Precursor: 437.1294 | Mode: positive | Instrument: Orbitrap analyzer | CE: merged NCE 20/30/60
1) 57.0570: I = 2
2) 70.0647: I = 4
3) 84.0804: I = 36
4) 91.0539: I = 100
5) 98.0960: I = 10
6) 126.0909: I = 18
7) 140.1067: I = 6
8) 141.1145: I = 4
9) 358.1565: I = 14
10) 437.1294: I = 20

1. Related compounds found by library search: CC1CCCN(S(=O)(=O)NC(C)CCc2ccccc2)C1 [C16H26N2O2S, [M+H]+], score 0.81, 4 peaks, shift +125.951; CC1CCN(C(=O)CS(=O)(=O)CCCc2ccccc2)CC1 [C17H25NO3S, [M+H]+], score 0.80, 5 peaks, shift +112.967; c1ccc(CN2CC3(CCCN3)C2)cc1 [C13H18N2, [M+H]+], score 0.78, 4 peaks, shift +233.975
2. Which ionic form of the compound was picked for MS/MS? [M+H]+
3. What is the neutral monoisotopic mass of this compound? 436.1224
4. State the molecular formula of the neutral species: C21H25ClN2O4S
5. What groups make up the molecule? amide; sulfonamide; benzene ring; aryl chloride
6. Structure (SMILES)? O=C(COc1ccc(S(=O)(=O)NCc2ccccc2)cc1Cl)N1CCCCCC1
